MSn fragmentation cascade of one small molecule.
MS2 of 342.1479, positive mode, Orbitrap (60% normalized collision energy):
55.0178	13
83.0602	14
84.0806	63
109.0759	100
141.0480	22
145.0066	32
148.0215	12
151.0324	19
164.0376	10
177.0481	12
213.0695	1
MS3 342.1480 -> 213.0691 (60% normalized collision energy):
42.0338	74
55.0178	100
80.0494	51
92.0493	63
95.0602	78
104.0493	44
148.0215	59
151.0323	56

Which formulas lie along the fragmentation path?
C15H24N3O4S+ -(C6H11NO2)-> C9H13N2O2S+
Q: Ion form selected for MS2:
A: [M+H]+
Q: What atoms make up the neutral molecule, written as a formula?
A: C15H23N3O4S
Q: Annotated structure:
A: Cn1cc(S(=O)(=O)N2CCCCC2C(=O)O)c(C2CCCC2)n1
